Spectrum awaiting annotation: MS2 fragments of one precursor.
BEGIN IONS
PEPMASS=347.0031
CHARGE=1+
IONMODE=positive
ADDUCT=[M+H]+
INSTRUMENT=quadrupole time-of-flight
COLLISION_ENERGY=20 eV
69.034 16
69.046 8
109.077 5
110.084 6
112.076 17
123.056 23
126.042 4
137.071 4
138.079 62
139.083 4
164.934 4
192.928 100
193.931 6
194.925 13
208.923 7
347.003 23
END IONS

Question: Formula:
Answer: C13H12Cl2N2O3S
Question: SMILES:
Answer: Cc1noc(C2CC2)c1NS(=O)(=O)c1cccc(Cl)c1Cl
